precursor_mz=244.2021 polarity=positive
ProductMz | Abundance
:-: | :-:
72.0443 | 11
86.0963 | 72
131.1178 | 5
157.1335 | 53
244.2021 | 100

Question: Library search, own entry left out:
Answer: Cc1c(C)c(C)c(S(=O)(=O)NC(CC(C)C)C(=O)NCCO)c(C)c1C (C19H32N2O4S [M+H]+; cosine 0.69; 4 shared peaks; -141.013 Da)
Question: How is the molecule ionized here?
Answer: [M+H]+
Question: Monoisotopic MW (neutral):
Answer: 243.1947
Question: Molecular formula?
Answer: C12H25N3O2
Question: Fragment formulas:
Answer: 157.1335 C8H17N2O+; 86.0963 C5H12N+; 72.0443 C3H6NO+
Question: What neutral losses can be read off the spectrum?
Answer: C4H9NO (morpholine) to 157.1335
Question: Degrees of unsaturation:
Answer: 2
Question: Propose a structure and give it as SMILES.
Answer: CCC(C)C(N)C(=O)NCCN1CCOCC1
Question: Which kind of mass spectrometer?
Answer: Orbitrap ID-X
Question: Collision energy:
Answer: 20% (normalized)
